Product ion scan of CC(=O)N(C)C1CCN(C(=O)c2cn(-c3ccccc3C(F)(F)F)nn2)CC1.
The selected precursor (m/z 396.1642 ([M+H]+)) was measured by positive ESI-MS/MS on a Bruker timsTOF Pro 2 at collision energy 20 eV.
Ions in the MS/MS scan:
high (over 30%): 82.066 [C5H8N+], 139.124 [C8H15N2+], 214.049, 295.106. mid (5 to 30%): 157.135 [C8H17N2O+], 183.113 [C9H15N2O2+], 194.042, 212.033, 267.111, 396.165 [C18H21F3N5O2+].
